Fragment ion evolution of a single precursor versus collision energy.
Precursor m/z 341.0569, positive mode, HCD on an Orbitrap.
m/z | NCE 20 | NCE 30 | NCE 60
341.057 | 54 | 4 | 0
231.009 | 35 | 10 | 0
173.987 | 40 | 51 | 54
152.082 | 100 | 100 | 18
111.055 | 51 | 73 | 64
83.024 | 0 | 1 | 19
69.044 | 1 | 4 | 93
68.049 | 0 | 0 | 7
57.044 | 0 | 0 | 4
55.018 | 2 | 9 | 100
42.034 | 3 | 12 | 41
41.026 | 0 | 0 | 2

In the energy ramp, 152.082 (C7H10N3O+) starts as the base peak and 55.018 (C3H3O+) ends as it.
What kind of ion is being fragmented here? [M+H]+. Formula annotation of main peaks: 231.009 C9H9Cl2N2O+; 173.987 C7H6Cl2N+; 152.082 C7H10N3O+; 111.055 C5H7N2O+; 83.024 C3H3N2O+; 69.044 C3H5N2+; 55.018 C3H3O+; 42.034 C2H4N+. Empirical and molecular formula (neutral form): C14H14Cl2N4O2. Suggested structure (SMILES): Cc1noc(C2CN(CC(=O)Nc3ccc(Cl)c(Cl)c3)C2)n1.
